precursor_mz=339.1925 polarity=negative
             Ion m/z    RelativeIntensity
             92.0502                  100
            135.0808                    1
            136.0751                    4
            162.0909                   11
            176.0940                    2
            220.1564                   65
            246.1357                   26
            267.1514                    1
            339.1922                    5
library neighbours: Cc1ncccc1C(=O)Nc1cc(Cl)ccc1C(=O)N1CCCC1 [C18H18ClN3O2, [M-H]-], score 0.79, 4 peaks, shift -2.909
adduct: [M-H]-
formula: C18H24N6O
smiles: c1(NC(=O)Nc2ccccc2)c(C)nc(N2CCN(C)CC2)nc1C
instrument: Orbitrap ID-X
collision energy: stepped or merged NCE 20/30/60
